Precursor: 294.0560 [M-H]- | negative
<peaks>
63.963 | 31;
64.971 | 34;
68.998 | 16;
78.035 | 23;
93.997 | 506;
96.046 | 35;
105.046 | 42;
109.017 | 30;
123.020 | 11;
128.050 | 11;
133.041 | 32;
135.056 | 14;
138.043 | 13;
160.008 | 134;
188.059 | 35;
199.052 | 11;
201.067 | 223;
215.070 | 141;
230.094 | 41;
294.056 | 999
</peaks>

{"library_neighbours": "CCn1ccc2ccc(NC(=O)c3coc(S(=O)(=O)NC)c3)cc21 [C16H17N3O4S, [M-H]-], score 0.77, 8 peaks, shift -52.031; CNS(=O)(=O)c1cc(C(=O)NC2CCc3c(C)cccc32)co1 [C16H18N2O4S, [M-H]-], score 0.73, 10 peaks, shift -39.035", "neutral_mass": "295.0627", "candidate_formulas": "C9H14FN3O5S (-1.8 ppm), C12H13N3O4S (+2.0 ppm), C9H11F6NO3 (-3.5 ppm), C9H12ClF2N5O2 (-5.0 ppm); 50 CHNOPSFCl formulas within 10 ppm", "formula": "C12H13N3O4S", "precursor_ion": "C12H12N3O4S-", "fragments": "201.067 C11H9N2O2-; 160.008 C5H6NO3S-; 105.046 C6H5N2-; 96.046 C5H6NO-; 93.997 CH4NO2S-", "groups": "amide, sulfonamide, pyridine, furan", "smiles": "c1cncc(CNC(=O)c2coc(S(=O)(=O)NC)c2)c1", "instrument": "Bruker timsTOF Pro 2", "collision_energy": "20/40/60 eV combined", "ccs": "174.7"}
